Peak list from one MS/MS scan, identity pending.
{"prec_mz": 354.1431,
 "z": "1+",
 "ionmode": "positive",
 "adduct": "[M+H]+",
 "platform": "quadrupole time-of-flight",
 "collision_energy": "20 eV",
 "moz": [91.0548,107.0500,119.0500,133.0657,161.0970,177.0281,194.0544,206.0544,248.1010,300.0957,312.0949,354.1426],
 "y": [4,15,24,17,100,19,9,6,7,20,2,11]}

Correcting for [M+H]+, the parent compound comes out at 354.1431 - 1.0073 = 353.1358 Da.
Considering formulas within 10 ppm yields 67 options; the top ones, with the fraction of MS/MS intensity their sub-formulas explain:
C17H18F3N3O2 +2.0 ppm, 100%
C15H15N9O2 +2.7 ppm, 100%
C19H19N3O4 -4.9 ppm, 100%
Fragments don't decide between C17H18F3N3O2 and C15H15N9O2 here. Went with C17H18F3N3O2 (+2.0 ppm, RDBE 9).
Breaking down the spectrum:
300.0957 C13H13F3N3O2+, loss of C4H6
206.0544 C7H7F3N3O+, loss of C10H12O
194.0544 C6H7F3N3O+, loss of C11H12O
177.0281 C6H4F3N2O+, loss of C11H15NO
So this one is N-[(2-cyclobutoxyphenyl)methyl]-1-(2,2,2-trifluoroethyl)-1H-pyrazole-4-carboxamide, C17H18F3N3O2, with SMILES O=C(NCc1ccccc1OC1CCC1)c1cnn(CC(F)(F)F)c1.
